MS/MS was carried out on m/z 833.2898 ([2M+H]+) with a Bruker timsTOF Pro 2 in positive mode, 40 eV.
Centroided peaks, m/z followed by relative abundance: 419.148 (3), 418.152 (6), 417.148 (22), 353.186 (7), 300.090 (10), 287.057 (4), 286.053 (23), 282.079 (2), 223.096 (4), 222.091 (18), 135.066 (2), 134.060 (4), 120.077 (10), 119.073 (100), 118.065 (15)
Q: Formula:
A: C21H24N2O5S
Q: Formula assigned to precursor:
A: C42H49N4O10S2+
Q: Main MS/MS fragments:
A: 417.148 C21H25N2O5S+; 300.090 C13H18NO5S+; 286.053 C15H12NO3S+; 119.073 C8H9N+; 118.065 C8H8N+
Q: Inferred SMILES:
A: CC(C)CNC(=O)COC(=O)c1cccc(S(=O)(=O)N2CCc3ccccc32)c1
